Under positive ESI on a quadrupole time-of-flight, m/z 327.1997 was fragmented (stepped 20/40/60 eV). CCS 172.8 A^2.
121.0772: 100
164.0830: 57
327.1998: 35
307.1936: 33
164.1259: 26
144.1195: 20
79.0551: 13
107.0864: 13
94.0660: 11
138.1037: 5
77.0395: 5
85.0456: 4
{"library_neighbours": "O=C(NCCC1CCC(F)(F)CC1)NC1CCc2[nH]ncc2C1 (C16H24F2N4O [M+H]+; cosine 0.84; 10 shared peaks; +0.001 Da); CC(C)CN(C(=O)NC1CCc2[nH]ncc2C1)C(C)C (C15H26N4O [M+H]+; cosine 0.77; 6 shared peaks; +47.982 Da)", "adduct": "[M+H]+", "neutral_mass": "326.1918", "formula": "C16H24F2N4O", "neutral_losses": "FH (hydrogen fluoride) to 307.1936", "smiles": "O=C(NCCC1CCC(F)(F)CC1)NC1CCc2cn[nH]c2C1"}
